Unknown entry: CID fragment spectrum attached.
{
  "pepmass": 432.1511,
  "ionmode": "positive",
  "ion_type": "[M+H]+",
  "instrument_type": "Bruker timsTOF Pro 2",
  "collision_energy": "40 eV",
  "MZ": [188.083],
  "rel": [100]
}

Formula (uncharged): C20H22FN5O3S. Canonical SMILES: Cc1cc(C)n2nc(C)c(C(=O)N3CCN(S(=O)(=O)c4cccc(F)c4)CC3)c2n1.
